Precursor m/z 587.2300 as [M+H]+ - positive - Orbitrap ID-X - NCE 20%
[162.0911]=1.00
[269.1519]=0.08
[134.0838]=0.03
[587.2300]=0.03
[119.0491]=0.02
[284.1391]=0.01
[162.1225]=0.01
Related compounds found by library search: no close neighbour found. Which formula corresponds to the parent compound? C32H34N4O5S. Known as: Orexin 2 Receptor Agonist. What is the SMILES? COc1ccc(-c2cccc(C(=O)N(C)C)c2)cc1S(=O)(=O)Nc1cccc(NCCNC(=O)c2cccc(C)c2)c1.
